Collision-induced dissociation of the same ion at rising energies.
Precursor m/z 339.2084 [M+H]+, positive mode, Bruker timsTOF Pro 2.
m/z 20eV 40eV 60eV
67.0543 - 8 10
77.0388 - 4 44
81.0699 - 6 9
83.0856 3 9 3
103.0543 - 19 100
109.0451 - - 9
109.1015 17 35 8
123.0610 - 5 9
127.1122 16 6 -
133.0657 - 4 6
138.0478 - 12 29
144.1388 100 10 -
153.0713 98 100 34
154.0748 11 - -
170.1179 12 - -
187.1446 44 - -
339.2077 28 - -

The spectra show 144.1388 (C8H18NO+) as the strongest signal at low energy, with 103.0543 (C8H7+) taking its place at high energy.
{"fragments": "187.1446 C9H19N2O2+; 170.1179 C9H16NO2+; 153.0713 C9H10FO+; 144.1388 C8H18NO+; 138.0478 C8H7FO+; 127.1122 C8H15O+; 109.1015 C8H13+; 103.0543 C8H7+", "formula": "C18H27FN2O3", "smiles": "COc1cccc(F)c1C(C)NC(=O)NCC1CCOC1C(C)C"}
